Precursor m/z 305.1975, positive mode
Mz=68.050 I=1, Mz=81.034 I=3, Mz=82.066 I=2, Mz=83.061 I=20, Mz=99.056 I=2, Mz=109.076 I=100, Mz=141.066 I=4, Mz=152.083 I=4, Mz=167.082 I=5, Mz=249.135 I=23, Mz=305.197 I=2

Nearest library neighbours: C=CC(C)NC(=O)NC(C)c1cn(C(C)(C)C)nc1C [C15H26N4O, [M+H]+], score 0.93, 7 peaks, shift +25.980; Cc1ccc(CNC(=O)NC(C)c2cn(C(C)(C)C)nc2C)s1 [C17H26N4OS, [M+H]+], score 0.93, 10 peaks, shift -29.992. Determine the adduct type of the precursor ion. [M+H]+. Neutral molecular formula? C16H24N4O2. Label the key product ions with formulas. 249.135 C12H17N4O2+; 109.076 C6H9N2+; 83.061 C4H7N2+. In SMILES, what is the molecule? Cc1nn(C(C)(C)C)cc1C(C)NC(=O)NCc1ccco1. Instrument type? Bruker timsTOF Pro 2. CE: 20/40/60 eV combined. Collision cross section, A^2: 176.3.
